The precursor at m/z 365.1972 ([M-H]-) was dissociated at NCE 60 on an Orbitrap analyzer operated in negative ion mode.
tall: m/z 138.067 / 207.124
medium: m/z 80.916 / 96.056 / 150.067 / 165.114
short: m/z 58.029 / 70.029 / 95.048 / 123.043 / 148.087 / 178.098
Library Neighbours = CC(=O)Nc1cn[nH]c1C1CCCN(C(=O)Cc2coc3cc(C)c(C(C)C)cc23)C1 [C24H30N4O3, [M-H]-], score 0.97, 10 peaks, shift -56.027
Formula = C21H26N4O2
Fragments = 207.124 C10H15N4O-; 165.114 C8H13N4-; 150.067 C7H8N3O-; 138.067 C6H8N3O-; 96.056 C4H6N3-
Smiles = n1cc(NC(C)=O)c(C2CCCN(C(=O)C3CCCc4ccccc43)C2)[nH]1
